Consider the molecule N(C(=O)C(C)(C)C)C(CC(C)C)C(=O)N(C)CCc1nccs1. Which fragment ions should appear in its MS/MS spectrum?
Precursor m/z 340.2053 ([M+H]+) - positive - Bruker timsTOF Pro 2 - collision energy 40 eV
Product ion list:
100.022 -> 100 | 112.023 -> 3 | 143.065 -> 21 | 170.155 -> 24
CCS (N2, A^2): 181.4
